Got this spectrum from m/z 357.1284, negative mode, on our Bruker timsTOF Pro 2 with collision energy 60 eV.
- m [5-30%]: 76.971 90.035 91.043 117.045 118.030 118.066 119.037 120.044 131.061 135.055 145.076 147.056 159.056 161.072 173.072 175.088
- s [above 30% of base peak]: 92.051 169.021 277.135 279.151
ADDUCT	[M-H]-
PRECURSOR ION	C19H21N2O3S-
FRAGMENTS	279.151 C18H19N2O-; 277.135 C18H17N2O-; 92.051 C6H6N-
FORMULA	C19H22N2O3S
GROUPS	amide; aniline nitrogen; sulfonamide; benzene ring; pyrrolidine
SMILES	CC1C(c2ccccc2)CCN1C(=O)c1ccc(NS(C)(=O)=O)cc1
